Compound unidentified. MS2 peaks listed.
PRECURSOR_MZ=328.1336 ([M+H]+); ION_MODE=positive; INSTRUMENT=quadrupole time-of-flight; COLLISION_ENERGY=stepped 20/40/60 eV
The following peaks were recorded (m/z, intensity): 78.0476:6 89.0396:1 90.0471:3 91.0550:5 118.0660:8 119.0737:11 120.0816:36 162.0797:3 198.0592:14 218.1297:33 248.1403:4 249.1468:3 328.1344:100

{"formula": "C14H21N3O4S", "smiles": "CN(c1cccc(CNC(=O)NC2(C)COC2)c1)S(C)(=O)=O"}
